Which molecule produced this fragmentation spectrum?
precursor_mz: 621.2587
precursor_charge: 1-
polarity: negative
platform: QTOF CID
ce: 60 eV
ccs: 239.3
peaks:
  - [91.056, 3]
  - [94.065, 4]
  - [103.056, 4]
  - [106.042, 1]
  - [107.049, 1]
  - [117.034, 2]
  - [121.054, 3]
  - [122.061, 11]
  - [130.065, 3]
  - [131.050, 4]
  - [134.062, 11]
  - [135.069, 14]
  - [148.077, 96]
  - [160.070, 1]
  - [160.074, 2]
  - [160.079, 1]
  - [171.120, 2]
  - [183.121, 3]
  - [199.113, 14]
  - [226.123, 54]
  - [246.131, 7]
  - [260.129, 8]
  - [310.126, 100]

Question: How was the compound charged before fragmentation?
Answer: [2M-H]-
Question: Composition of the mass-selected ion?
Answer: C32H37F4N2O6-
Question: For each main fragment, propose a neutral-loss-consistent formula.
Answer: 310.126 C16H18F2NO3-; 226.123 C15H16NO-; 199.113 C14H15O-; 148.077 C9H10NO-; 135.069 C8H9NO-
Question: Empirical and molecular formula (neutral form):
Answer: C16H19F2NO3
Question: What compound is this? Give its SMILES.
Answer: C(CC(=O)NCC1C(C)(C)C1(F)F)c1ccc(C(=O)O)cc1
